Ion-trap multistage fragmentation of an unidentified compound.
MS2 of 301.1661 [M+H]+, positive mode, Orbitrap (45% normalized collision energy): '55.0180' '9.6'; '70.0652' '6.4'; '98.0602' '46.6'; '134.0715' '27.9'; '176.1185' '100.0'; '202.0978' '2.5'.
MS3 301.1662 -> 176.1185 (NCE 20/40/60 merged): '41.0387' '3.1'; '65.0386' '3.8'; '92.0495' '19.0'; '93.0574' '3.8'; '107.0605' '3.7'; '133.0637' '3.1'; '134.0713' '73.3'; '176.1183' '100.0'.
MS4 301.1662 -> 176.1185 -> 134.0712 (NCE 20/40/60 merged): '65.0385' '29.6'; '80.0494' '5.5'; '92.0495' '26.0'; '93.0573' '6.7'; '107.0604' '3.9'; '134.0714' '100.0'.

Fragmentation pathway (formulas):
C16H21N4O2+ -(C6H7NO2)-> C10H14N3+ -(C3H6)-> C7H8N3+
1. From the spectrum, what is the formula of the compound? C16H20N4O2
2. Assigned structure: c1cccc2nc(NC(=O)C3CCCC(=O)N3)n(CCC)c12
